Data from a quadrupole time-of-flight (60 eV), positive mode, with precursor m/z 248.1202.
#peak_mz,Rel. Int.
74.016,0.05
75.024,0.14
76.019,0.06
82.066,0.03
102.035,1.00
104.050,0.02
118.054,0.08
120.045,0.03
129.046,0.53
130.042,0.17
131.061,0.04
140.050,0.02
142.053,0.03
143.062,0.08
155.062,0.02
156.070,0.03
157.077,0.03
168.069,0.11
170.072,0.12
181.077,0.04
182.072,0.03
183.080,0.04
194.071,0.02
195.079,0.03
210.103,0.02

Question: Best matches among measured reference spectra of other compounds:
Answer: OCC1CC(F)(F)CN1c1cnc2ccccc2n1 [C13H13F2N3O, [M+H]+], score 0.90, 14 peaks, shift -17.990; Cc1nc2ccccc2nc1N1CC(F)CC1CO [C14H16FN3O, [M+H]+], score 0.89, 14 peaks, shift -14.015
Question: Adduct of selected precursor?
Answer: [M+H]+
Question: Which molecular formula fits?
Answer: C13H14FN3O
Question: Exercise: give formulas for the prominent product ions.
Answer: 195.079 C12H9N3+; 102.035 C4H5FNO+; 82.066 C5H8N+
Question: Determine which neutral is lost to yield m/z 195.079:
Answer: CH6FO
Question: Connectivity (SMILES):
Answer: C1C(F)CC(CO)N1c1cnc2ccccc2n1
